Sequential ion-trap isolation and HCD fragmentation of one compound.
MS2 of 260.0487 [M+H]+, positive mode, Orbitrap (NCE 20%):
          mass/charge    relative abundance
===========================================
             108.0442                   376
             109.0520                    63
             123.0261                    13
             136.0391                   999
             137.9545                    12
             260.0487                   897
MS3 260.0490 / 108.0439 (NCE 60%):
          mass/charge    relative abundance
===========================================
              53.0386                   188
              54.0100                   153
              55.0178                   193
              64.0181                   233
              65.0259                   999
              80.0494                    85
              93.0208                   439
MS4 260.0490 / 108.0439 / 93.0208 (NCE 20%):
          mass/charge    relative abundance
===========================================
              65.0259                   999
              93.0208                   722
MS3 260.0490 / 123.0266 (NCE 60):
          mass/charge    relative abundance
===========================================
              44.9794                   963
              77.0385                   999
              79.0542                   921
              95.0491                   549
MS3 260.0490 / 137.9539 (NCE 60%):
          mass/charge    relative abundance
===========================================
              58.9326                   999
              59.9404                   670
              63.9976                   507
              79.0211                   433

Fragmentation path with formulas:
C12H10N3O2S+, minus C6H4N2OS gives C6H6NO+, minus CH3 gives C5H3NO+
1. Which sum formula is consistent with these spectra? C12H9N3O2S
2. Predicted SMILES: Cn1c(-c2nc(-c3ccsc3)no2)cccc1=O
